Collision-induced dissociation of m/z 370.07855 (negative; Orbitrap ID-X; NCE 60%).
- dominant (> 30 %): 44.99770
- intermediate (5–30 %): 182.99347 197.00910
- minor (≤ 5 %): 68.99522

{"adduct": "[M+HCOO]-", "formula": "C12H15ClF3N3O2", "fragments": "197.00910 C6H5ClF3N2-; 182.99347 C5H3ClF3N2-; 68.99522 CF3-", "smiles": "Cc1c(Cl)c(C(F)(F)F)nn1CC(=O)NCC1CCCO1"}
